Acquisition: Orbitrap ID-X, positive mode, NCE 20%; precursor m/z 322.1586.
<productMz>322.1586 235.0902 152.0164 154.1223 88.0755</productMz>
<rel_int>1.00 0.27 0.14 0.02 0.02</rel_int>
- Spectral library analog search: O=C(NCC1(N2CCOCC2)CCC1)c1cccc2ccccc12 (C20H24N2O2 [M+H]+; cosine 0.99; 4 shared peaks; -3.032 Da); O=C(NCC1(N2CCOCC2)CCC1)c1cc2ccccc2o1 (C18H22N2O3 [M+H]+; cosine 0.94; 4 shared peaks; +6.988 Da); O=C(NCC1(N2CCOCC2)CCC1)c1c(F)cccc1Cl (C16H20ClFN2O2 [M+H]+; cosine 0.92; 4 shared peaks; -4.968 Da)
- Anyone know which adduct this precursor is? [M+H]+
- Predicted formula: C16H23N3O2S
- Identify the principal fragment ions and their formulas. 235.0902 C12H15N2OS+; 152.0164 C7H6NOS+
- Which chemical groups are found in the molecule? amide; tertiary amine; thioether; pyridine; morpholine
- Give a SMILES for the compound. CSc1ncccc1C(=O)NCC1(N2CCOCC2)CCC1
